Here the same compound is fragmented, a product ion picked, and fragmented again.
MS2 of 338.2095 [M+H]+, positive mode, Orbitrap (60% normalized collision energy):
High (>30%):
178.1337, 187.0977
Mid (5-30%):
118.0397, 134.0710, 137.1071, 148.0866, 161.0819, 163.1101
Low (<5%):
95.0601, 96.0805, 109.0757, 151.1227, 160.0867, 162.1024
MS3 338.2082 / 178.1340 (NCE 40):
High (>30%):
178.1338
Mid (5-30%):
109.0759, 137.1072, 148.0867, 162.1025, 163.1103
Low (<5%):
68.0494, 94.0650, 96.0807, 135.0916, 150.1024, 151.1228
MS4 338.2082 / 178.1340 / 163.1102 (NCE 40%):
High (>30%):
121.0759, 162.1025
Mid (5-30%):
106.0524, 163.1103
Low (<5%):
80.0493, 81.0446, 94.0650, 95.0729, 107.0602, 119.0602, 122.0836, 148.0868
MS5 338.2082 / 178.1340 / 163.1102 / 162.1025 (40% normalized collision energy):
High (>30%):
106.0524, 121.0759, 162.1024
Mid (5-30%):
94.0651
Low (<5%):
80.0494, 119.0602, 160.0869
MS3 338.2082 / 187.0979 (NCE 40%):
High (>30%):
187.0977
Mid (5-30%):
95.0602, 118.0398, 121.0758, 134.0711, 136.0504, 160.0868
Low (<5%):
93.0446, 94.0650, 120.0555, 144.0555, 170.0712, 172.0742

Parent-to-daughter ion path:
C18H24N7+, minus C8H8N4 gives C10H16N3+, minus CH3 gives C9H13N3+, minus H gives C9H12N3+
C18H24N7+, minus C8H13N3 gives C10H11N4+
formula	C18H23N7
smiles	c1(C)nc(C)c(CC)c(N2CCN(c3ccn4nccc4n3)CC2)n1
